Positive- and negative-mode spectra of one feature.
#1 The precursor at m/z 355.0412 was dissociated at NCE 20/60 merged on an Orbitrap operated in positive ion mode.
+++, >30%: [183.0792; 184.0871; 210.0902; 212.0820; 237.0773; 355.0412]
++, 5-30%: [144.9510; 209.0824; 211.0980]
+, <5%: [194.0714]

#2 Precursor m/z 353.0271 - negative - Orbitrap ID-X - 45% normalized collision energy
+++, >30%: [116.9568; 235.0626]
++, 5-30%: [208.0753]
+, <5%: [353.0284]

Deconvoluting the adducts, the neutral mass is 354.0339 from 355.0412 as [M+H]+; 354.0344 from 353.0271 as [M-H]-.
- Proposed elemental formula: C17H11ClN4OS
- Annotated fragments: from the [M+H]+ precursor, 237.0773 C13H9N4O+, 211.0980 C12H11N4+, 209.0824 C12H9N4+, 194.0714 C12H8N3+, 144.9510 C5H2ClOS+
- Deduced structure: O=C(Nc1ccc(-c2nc3ccncc3[nH]2)cc1)c1cc(Cl)cs1
- What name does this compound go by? 4-chloro-N-(4-{3H-imidazo[4,5-c]pyridin-2-yl}phenyl)thiophene-2-carboxamide
